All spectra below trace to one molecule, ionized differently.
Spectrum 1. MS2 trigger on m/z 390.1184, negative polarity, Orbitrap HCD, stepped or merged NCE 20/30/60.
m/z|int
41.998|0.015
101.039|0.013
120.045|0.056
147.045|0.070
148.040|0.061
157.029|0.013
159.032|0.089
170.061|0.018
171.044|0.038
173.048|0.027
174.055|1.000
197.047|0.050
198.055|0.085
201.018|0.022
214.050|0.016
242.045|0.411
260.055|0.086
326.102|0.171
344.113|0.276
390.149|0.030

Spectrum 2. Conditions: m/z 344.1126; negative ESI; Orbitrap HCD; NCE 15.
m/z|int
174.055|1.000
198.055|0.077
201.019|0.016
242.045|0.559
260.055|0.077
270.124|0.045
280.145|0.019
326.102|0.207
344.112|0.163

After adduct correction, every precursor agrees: 345.1202 from 390.1184 as [M+HCOO]-; 345.1199 from 344.1126 as [M-H]-.
FORMULA	C18H19NO6
FRAGMENTS	from the [M-H]- precursor, 326.102 C18H16NO5-; 260.055 C13H10NO5-; 242.045 C13H8NO4-; 198.055 C12H8NO2-; 174.055 C10H8NO2-
SMILES	CC1=C(C(=O)OCC2CCCO2)C2(O)C(=O)c3ccccc3C2(O)N1
